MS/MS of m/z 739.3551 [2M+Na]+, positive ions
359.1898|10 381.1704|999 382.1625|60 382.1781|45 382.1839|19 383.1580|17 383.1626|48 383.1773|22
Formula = C19H26N4OS
Instrument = Bruker timsTOF Pro 2
Collision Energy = 20 eV
Ccs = 278.0
